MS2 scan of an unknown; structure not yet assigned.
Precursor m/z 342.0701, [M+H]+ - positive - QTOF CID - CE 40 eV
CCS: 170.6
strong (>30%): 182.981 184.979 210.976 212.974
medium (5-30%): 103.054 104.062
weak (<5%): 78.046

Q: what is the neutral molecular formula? C15H20BrNO3. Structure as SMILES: Cc1cc(C(=O)N2CC(CO)OCC2C)c(C)cc1Br.
